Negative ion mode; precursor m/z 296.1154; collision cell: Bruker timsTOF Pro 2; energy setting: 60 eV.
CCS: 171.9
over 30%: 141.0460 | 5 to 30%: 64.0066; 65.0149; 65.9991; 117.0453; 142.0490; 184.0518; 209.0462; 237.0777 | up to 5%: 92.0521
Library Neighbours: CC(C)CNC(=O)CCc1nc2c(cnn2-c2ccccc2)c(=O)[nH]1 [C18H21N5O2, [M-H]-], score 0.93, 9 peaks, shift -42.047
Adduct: [M-H]-
Formula: C15H15N5O2
Fragments: 237.0777 C13H9N4O-; 209.0462 C11H5N4O-
Smiles: CNC(=O)CCc1nc2c(cnn2-c2ccccc2)c(=O)[nH]1
